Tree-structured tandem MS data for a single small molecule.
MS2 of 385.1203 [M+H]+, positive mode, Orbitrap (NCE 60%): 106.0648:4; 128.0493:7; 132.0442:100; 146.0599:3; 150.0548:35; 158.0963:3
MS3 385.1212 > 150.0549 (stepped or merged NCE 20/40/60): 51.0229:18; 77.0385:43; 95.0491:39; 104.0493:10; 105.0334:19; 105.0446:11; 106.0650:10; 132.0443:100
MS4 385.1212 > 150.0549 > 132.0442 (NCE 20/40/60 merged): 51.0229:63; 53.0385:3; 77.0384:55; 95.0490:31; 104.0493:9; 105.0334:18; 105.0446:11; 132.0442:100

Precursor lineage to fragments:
C20H21N2O4S+ -(C12H13NO2S)-> C8H8NO2+ -(H2O)-> C8H6NO+
{"formula": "C20H20N2O4S", "smiles": "CCCCN(c1ccccc1C(=O)O)S(=O)(=O)c1cccc2cccnc12"}
